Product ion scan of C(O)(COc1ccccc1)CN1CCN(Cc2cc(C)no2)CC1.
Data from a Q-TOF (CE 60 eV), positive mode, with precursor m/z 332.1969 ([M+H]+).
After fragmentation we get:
70.066 198 C4H8N+
77.039 257 C6H5+
79.054 91 C6H7+
82.066 169 C5H8N+
83.061 225 C4H7N2+
84.068 137 C4H8N2+
84.081 45 C5H10N+
85.076 58 C4H9N2+
94.066 56 C6H8N+
96.045 999 C5H6NO+
97.077 453 C5H9N2+
98.084 609 C5H10N2+
99.092 765 C5H11N2+
105.070 179 C8H9+
107.050 93 C7H7O+
111.092 115 C6H11N2+
113.107 68 C6H13N2+
114.092 46 C6H12NO+
123.092 57 C7H11N2+
151.087 53 C8H11N2O+
